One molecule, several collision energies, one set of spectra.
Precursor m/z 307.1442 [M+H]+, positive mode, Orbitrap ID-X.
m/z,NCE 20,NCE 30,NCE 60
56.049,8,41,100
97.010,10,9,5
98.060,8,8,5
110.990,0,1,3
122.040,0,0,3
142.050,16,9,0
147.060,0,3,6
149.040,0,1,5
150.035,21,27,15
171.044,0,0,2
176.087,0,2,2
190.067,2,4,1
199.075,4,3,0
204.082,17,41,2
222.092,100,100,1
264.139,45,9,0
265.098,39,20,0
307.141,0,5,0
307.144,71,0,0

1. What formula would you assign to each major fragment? 265.098 C13H14FN2O3+, 264.139 C15H19FNO2+, 222.092 C12H13FNO2+, 204.082 C12H11FNO+, 150.035 C8H5FNO+, 142.050 C6H8NO3+
2. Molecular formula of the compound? C16H19FN2O3
3. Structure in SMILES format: CC1=C(C(=O)OC(C)C)C(c2ccccc2F)NC(=O)N1C
